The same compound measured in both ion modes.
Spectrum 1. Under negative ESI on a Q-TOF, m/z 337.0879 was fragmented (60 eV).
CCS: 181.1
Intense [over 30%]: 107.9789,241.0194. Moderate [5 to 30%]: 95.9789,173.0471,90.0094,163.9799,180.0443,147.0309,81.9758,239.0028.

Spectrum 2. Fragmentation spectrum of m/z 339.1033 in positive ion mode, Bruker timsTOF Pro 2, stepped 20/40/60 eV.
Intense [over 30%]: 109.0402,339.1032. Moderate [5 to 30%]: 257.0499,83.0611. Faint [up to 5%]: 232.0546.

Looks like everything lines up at 338.0952 from 337.0879 as [M-H]-, 338.0960 from 339.1033 as [M+H]+ neutral.
FORMULA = C16H14N6OS
FRAGMENTS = from the [M-H]- precursor, 241.0194 C11H5N4OS-, 239.0028 C11H3N4OS-, 90.0094 C4N3-
SMILES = CSc1nn(-c2ccccc2)c(NC(=O)c2ccnn2C)c1C#N
NAME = N-[4-cyano-3-(methylsulfanyl)-1-phenyl-1H-pyrazol-5-yl]-1-methyl-1H-pyrazole-5-carboxamide
